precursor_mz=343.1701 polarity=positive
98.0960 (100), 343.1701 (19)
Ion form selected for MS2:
[M+H]+
Neutral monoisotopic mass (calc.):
342.1627
Which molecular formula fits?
C17H22N6S
Formula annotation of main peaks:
98.0960 C6H12N+
Unsaturation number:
10
Candidate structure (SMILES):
CN(C)c1cccc(-c2nn3c(CN4CCCCC4)nnc3s2)c1
Instrument:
Orbitrap ID-X
Collision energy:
NCE 20
